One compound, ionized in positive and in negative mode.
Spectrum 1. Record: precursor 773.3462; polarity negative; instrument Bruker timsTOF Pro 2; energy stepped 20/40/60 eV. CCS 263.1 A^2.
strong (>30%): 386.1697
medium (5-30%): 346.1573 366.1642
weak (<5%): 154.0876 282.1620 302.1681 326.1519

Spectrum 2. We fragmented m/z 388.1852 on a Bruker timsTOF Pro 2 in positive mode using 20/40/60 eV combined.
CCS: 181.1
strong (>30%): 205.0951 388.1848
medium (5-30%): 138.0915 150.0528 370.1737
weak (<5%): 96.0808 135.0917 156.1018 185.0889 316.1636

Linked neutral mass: 387.1767 from 773.3462 as [2M-H]-, 387.1779 from 388.1852 as [M+H]+
FORMULA: C18H24F3N3O3
FRAGMENTS: from the [M+H]+ precursor, 370.1737 C18H23F3N3O2+; 316.1636 C15H21F3N3O+; 205.0951 C9H12F3N2+; 138.0915 C8H12NO+; 135.0917 C8H11N2+
SMILES: Cc1nn(CC(F)(F)F)c(C)c1C(C)C(=O)N1CCCC2(CC2C(=O)O)C1
